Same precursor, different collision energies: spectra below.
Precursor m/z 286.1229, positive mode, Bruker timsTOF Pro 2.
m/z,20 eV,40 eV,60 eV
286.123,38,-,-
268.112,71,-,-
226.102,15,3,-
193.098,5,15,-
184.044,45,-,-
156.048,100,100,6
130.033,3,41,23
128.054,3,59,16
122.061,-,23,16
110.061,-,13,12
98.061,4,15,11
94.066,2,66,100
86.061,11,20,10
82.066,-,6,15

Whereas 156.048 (C7H10NOS+) is the most intense fragment under gentle conditions, 94.066 (C6H8N+) prevails under harsh ones.
Question: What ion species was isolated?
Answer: [M+H]+
Question: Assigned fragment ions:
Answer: 268.112 C12H18N3O2S+, 226.102 C10H16N3OS+, 193.098 C10H13N2O2+, 184.044 C8H10NO2S+, 156.048 C7H10NOS+, 130.033 C5H8NOS+, 128.054 C6H10NS+, 122.061 C7H8NO+
Question: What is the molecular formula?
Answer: C12H19N3O3S
Question: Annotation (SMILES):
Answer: CC(=O)NCCNC(=O)C1CSC2(C)CCC(=O)N12
Question: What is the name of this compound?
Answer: N-[2-({7a-methyl-5-oxo-hexahydropyrrolo[2,1-b][1,3]thiazol-3-yl}formamido)ethyl]acetamide
